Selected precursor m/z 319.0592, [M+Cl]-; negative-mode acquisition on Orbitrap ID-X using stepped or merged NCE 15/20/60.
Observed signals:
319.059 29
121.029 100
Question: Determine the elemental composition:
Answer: C13H16O7
Question: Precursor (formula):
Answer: C13H16ClO7-
Question: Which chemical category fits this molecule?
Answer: Organooxygen compounds / Carbohydrates and carbohydrate conjugates
Question: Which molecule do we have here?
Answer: Helicide
Question: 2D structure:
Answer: O=Cc1ccc(OC2OC(CO)C(O)C(O)C2O)cc1
